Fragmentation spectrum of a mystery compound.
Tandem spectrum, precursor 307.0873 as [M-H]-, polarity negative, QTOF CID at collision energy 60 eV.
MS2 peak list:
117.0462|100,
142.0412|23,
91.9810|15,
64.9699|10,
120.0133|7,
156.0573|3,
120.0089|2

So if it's [M-H]-, the molecule itself is 307.0873 + 1.0073 = 308.0946 Da.
Entry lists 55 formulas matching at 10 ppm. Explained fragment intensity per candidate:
C13H16N4O3S +0.9 ppm, 100%
C11H21N2O4PS -4.5 ppm, 100%
C14H17N2O4P +6.4 ppm, 94%
Rather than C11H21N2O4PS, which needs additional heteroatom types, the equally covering C13H16N4O3S is selected (+0.9 ppm, RDBE 8).
The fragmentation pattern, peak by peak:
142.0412 C8H4N3-, loss of C5H11NO3S
120.0133 C3H6NO2S-, loss of C10H9N3O
117.0462 C7H5N2-, loss of C6H10N2O3S
91.9810 CH2NO2S-, loss of C12H13N3O
64.9699 HO2S-, loss of C13H14N4O
The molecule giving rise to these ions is O=C(NCCN1CCCS1(=O)=O)c1n[nH]c2ccccc12 (C13H16N4O3S).
Caveat: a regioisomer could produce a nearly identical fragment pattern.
